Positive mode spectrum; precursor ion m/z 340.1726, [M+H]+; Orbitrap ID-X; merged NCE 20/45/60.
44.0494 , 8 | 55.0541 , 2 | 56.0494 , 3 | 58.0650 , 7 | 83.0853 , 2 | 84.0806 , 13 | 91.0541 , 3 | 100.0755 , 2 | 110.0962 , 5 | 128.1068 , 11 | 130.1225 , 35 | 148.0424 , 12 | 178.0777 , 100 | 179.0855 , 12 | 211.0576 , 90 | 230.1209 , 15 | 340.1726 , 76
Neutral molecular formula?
C21H25NOS
Output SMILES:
CN1CCCC(OC2c3ccccc3CSc3ccccc32)CC1
